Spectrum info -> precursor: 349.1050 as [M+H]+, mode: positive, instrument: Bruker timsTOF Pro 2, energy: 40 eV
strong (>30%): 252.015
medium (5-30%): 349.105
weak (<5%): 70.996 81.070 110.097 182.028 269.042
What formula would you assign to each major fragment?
252.015 C11H10NO2S2+
Neutral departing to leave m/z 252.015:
C6H11N
Composition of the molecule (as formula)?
C17H20N2O2S2
Count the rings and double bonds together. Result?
9
Identify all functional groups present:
sulfone; tertiary amine; benzene ring; pyrrolidine; thiazole
Structure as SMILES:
CS(=O)(=O)c1ccc(-c2nc(CN3C4CCC3CC4)cs2)cc1
Name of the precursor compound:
7-{[2-(4-methanesulfonylphenyl)-1,3-thiazol-4-yl]methyl}-7-azabicyclo[2.2.1]heptane
